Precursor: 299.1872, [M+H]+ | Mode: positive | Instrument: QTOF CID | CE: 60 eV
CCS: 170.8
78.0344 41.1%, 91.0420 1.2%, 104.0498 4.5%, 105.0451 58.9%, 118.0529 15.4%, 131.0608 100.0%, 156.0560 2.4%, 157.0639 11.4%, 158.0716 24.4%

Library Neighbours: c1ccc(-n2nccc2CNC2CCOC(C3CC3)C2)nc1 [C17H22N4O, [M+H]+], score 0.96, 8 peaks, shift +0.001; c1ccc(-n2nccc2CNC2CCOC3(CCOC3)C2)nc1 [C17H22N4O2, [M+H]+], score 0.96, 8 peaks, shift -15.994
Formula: C17H22N4O
Groups: secondary amine; pyridine; pyrazole
Smiles: c1ccc(-n2nccc2CNC2CCOC3(CCC3)C2)nc1
